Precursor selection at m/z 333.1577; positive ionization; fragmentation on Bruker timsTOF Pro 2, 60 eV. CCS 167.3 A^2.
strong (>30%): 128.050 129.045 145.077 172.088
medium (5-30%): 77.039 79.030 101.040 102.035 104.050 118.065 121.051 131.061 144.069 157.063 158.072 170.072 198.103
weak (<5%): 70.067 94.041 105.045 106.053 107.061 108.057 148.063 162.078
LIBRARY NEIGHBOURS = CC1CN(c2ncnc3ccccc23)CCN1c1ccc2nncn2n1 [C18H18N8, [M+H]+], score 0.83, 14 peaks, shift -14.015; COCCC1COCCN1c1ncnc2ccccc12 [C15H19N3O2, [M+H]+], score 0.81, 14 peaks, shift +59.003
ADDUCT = [M+H]+
FORMULA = C17H16N8
FRAGMENTS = 198.103 C12H12N3+, 172.088 C10H10N3+, 170.072 C10H8N3+, 158.072 C9H8N3+, 131.061 C8H7N2+, 129.045 C8H5N2+, 121.051 C5H5N4+, 77.039 C6H5+
GROUPS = benzene ring, piperazine, pyrimidine
SMILES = c1ccc2c(N3CCN(c4ccc5nncn5n4)CC3)ncnc2c1
NAME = 4-(4-{[1,2,4]triazolo[4,3-b]pyridazin-6-yl}piperazin-1-yl)quinazoline
